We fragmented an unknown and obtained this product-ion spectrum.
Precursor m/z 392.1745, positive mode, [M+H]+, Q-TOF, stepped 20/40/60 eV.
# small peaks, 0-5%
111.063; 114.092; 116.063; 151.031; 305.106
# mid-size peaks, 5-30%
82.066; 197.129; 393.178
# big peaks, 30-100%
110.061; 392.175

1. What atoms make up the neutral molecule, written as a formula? C20H26ClN3O3
2. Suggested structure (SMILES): O=C1CC(NC(=O)C2(c3cccc(Cl)c3)CC2)CN1CCN1CCOCC1
